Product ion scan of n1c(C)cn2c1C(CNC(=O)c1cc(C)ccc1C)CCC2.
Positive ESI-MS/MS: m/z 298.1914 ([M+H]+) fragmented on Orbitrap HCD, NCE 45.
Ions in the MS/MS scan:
strong (>30%): 133.0644 149.1069
medium (5-30%): 105.0695 123.0800
weak (<5%): 211.0864
